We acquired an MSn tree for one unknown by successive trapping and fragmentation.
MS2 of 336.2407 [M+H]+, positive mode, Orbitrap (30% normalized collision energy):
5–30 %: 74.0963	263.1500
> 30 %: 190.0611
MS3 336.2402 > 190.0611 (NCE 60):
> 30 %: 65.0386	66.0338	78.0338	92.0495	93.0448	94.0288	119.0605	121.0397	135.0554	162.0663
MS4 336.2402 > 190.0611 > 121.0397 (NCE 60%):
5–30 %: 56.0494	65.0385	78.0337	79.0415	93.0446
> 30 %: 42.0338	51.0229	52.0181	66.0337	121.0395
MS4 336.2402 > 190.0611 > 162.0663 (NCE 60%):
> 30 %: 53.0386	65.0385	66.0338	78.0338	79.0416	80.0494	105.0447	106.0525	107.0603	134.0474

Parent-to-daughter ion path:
C17H30N5O2+ -(C8H22N2)-> C9H8N3O2+ -(CO)-> C8H8N3O+
Candidate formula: C17H29N5O2
Assigned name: N'-(5-{[(diethylamino)carbonyl]amino}-2,6-dimethyl-3-pyridinyl)-N,N-diethylurea
Deduced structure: CCN(CC)C(=O)Nc1cc(NC(=O)N(CC)CC)c(C)nc1C
